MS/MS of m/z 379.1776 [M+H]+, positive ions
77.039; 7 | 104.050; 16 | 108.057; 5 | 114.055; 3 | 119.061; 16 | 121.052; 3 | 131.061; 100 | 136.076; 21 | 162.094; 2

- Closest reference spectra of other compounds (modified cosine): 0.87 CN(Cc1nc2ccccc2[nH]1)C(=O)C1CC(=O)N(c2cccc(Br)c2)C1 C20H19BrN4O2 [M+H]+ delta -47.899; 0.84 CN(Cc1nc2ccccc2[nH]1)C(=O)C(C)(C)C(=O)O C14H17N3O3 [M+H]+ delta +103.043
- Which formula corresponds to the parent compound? C21H22N4O3
- Resolved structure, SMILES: COc1cccc(N2CC(C(=O)N(C)Cc3nc4ccccc4[nH]3)CC2=O)c1
- Instrument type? Bruker timsTOF Pro 2
- Energy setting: 60 eV
- Collision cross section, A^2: 181.7
